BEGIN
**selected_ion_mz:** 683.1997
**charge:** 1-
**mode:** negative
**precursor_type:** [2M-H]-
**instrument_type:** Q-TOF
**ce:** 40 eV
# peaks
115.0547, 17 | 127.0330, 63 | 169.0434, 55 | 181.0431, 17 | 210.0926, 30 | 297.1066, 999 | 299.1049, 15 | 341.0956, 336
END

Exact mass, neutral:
342.1038
Proposed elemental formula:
C18H18N2O3S
functional_groups:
carboxylic acid; amide; benzene ring; thiazole
What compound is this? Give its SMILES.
O=C(O)c1csc(CCNC(=O)C2CC23CCc2ccccc23)n1
Known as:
2-[2-({2',3'-dihydrospiro[cyclopropane-1,1'-inden]-3-yl}formamido)ethyl]-1,3-thiazole-4-carboxylic acid
